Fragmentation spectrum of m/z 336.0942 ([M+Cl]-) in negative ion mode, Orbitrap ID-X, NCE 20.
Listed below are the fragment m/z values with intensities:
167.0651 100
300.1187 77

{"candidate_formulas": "C16H19N3OS (-0.3 ppm), C8H21ClFN7S (-1.2 ppm), C10H22Cl2FN5 (+3.9 ppm), C11H19F4N3S (+4.0 ppm), C18H20ClNO (+4.8 ppm); 15 CHNOPSFCl formulas within 5 ppm", "formula": "C16H19N3OS", "precursor_ion": "C16H19ClN3OS-", "neutral_losses": "ClH (hydrogen chloride) to 300.1187", "groups": "urea; benzene ring; thiazole", "smiles": "Cc1ccc(NC(=O)Nc2nc3c(s2)CC(C)CC3)cc1", "name": "1-(4-methylphenyl)-3-(6-methyl-4,5,6,7-tetrahydro-1,3-benzothiazol-2-yl)urea"}
